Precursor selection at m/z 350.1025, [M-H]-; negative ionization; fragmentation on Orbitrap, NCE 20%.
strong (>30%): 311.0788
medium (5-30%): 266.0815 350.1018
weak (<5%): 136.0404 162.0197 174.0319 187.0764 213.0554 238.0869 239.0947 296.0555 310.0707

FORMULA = C20H17NO5
SMILES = O(CC#C)c1ccc(C=CC(=O)Nc2ccccc2C(=O)O)cc1OC
